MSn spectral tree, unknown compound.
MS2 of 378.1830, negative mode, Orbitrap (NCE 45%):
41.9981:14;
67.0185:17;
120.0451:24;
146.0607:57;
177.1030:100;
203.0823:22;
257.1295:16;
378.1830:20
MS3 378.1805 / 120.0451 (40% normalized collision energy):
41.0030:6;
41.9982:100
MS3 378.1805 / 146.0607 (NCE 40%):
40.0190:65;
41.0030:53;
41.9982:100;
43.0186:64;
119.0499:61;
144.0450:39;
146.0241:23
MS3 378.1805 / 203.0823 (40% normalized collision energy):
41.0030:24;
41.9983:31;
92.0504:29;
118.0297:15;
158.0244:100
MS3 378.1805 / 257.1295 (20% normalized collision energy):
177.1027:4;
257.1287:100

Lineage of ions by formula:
C22H24N3O3-, minus C15H18N2O2 gives C7H6NO-
C22H24N3O3-, minus C13H16N2O2 gives C9H8NO-
C22H24N3O3-, minus C11H13NO gives C11H11N2O2-
C22H24N3O3-, minus C7H7NO gives C15H17N2O2-
Question: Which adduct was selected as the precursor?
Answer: [M-H]-
Question: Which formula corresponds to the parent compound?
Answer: C22H25N3O3
Question: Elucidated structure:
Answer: CN(C)C(=O)Cc1ccc(NC(=O)C2CCCN2C(=O)c2ccccc2)cc1
